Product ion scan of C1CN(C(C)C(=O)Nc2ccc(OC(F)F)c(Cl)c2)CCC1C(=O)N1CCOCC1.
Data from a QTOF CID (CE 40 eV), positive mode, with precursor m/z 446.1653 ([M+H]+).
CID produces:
```text
[225.1604, 100.0]
[138.0922, 18.2]
[359.0983, 11.3]
[182.1181, 3.4]
[110.0969, 2.8]
[331.1022, 2.7]
```
Collision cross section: 211.5
